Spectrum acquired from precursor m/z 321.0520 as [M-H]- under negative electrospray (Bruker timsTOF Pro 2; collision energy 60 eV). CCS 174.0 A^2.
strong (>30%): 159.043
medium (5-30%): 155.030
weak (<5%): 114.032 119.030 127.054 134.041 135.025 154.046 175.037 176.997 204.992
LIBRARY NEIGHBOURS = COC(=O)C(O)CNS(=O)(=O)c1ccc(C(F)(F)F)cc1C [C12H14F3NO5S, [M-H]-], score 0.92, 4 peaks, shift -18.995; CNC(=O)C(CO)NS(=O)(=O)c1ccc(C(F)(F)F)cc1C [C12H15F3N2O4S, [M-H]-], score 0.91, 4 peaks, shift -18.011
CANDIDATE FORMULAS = C12H13F3N2O3S (-1.9 ppm), C9H14N4O7S (+3.0 ppm), C15H15FN2OS2 (-5.3 ppm), C9H14F4N2O4S (-5.5 ppm), C10H12F6N2OS (+5.7 ppm); 97 CHNOPSFCl formulas within 10 ppm
FORMULA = C12H13F3N2O3S
FRAGMENTS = 159.043 C8H6F3-
SMILES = Cc1cc(C(F)(F)F)ccc1S(=O)(=O)NC1(C(N)=O)CC1
NAME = 1-[2-methyl-4-(trifluoromethyl)benzenesulfonamido]cyclopropane-1-carboxamide
